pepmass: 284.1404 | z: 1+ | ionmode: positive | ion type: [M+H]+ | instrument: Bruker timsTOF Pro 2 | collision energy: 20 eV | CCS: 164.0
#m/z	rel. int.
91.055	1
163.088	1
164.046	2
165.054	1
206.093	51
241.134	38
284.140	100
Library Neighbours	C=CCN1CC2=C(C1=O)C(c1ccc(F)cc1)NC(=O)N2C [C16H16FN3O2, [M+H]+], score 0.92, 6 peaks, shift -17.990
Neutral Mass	283.1321
Formula	C16H17N3O2
Groups	lactam; urea; benzene ring
Smiles	C=CCN1CC2=C(C1=O)C(c1ccccc1)NC(=O)N2C
